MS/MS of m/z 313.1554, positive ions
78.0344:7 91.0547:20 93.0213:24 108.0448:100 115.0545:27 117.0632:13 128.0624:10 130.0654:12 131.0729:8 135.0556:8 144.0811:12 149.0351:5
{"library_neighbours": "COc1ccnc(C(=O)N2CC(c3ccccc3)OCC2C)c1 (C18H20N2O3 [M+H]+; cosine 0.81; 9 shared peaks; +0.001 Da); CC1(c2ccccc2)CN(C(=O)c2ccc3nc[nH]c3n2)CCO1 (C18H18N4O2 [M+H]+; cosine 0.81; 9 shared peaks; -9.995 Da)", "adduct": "[M+H]+", "neutral_mass": "312.1474", "candidate_formulas": "C18H20N2O3 (+2.3 ppm), C17H25ClO3 (-3.5 ppm), C8H18F2N8O3 (+3.6 ppm), C18H23ClF2 (+8.0 ppm), C13H18F2N6O (-9.3 ppm); 36 CHNOPSFCl formulas within 10 ppm", "formula": "C18H20N2O3", "smiles": "COc1ccnc(C(=O)N2CCOC(C)(c3ccccc3)C2)c1", "name": "4-(4-methoxypyridine-2-carbonyl)-2-methyl-2-phenylmorpholine", "instrument": "Bruker timsTOF Pro 2", "collision_energy": "60 eV", "ccs": "170.8"}
